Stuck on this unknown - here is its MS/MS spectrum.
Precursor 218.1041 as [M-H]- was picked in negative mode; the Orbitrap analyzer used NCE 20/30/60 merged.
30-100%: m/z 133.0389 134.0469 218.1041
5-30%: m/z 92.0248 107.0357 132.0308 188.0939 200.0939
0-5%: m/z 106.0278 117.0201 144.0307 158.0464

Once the [M-H]- adduct is accounted for, M = 218.1041 + 1.0073 = 219.1114 Da.
Accurate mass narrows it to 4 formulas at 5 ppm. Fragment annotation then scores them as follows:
C10H21NS2 -0.8 ppm, 0%
C10H13N5O -2.9 ppm, 100%
C5H13F4N5 +3.0 ppm, 26%
Under C10H13N5O, m/z 200.0939 reads as C10H10N5-; under C5H13F4N5 it has no valid formula.
Result: C10H13N5O explains the most MS/MS signal at -2.9 ppm, RDBE 7.
So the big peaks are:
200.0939 C10H10N5-, loss of water (H2O)
188.0939 C9H10N5-, loss of formaldehyde (CH2O)
134.0469 C5H4N5-, loss of C5H8O; deprotonated adenine
133.0389 C5H3N5-, loss of C5H9O
132.0308 C5H2N5-, loss of C5H10O
117.0201 C5HN4-, loss of C5H11NO
Biosynthetic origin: Alkaloids > Pseudoalkaloids
Occurs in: Zea mays, Solanum lycopersicum, Arabidopsis thaliana and others
We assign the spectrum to trans-Zeatin, formula C10H13N5O, SMILES CC(=CCNc1ncnc2nc[nH]c12)CO.
